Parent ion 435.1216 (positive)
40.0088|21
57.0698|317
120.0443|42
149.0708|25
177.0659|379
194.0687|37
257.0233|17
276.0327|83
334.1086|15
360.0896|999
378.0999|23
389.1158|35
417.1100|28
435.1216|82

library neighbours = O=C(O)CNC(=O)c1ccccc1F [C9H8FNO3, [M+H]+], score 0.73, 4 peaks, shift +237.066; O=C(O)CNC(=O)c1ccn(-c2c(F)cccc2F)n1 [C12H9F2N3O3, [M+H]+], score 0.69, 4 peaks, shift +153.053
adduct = [M+H]+
candidate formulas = C20H22N2O7S (-1.0 ppm), C17H20ClN8O2P (+1.8 ppm), C14H25Cl2FN4O6 (+1.9 ppm), C10H24Cl2F4N8S (-3.4 ppm), C13H19F5N6O3S (-3.7 ppm); 141 CHNOPSFCl formulas within 5 ppm
formula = C20H22N2O7S
fragments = 360.0896 C18H18NO5S+; 276.0327 C13H10NO4S+; 177.0659 C9H9N2O2+; 120.0443 C7H6NO+; 57.0698 C4H9+
diagnostic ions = 57.0698 = butyl cation
class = Benzoic acids and derivatives
smiles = CC(C)(C)C(=O)Oc1ccc(S(=O)(=O)Nc2ccccc2C(=O)NCC(=O)O)cc1
name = Sivelestat
instrument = Orbitrap ID-X
collision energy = 15% (normalized)
